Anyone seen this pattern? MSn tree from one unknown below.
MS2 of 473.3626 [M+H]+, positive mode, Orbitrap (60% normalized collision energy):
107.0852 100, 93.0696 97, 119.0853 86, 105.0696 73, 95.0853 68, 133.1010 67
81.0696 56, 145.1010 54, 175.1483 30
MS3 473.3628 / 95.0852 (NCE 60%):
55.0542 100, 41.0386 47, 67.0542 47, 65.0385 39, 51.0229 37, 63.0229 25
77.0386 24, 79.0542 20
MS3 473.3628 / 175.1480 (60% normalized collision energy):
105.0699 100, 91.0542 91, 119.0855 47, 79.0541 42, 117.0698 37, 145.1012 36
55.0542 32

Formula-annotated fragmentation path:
C30H49O4+, minus C23H38O4 gives C7H11+
C30H49O4+, minus C17H30O4 gives C13H19+
Formula: C30H48O4
Class: Lipids and lipid-like molecules > Steroids and steroid derivatives > Cucurbitacins
Smiles: CC(C(O)C=CC(C)(C)O)C1CCC2(C)C3C(=O)C=C4C(CCC(O)C4(C)C)C3(C)CCC12C
